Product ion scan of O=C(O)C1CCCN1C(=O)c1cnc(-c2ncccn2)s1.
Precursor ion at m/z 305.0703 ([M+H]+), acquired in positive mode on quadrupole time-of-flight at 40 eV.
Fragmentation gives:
190.008 ; intensité 1.00 <C8H4N3OS+>
162.013 ; intensité 0.95 <C7H4N3S+>
122.061 ; intensité 0.94
164.029 ; intensité 0.72 <C7H6N3S+>
261.080 ; intensité 0.68 <C12H13N4OS+>
70.066 ; intensité 0.25 <C4H8N+>
106.041 ; intensité 0.25
192.023 ; intensité 0.20 <C8H6N3OS+>
